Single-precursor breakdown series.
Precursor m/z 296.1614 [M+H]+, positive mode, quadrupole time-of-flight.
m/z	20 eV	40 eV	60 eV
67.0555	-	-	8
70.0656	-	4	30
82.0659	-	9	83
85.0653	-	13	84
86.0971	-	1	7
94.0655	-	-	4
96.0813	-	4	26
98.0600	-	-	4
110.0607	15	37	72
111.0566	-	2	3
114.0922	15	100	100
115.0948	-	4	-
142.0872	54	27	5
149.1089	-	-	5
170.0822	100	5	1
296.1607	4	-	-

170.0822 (C8H12NO3+) dominates at low energy and 114.0922 (C6H12NO+) at high energy.
Fragments	170.0822 C8H12NO3+, 142.0872 C7H12NO2+, 114.0922 C6H12NO+, 110.0607 C6H8NO+, 96.0813 C6H10N+, 85.0653 C5H9O+, 82.0659 C5H8N+, 70.0656 C4H8N+
Formula	C14H21N3O4
Smiles	CCc1ncc(CNC(=O)CN2CCCCC(O)C2=O)o1
